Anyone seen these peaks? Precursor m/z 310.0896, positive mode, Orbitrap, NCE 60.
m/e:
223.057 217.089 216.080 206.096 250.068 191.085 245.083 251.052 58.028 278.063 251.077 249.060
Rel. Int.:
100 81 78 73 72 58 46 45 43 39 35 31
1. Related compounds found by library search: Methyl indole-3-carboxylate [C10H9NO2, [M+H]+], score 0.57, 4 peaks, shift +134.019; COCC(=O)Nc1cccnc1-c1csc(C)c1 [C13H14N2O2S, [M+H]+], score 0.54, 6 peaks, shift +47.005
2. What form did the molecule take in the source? [M+H]+
3. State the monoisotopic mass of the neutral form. 309.0823
4. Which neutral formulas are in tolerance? C18H15NO2S (-0.1 ppm), C13H18F3NS2 (-3.1 ppm), C13H15F4NOS (+4.1 ppm); 26 CHNOPSFCl formulas within 5 ppm
5. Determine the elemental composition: C18H15NO2S
6. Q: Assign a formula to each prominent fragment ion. 278.063 C17H12NOS+, 251.052 C16H11OS+, 250.068 C16H12NS+
7. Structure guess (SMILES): COC(=O)c1c(-c2ccc(-c3ccccc3)cc2)csc1N
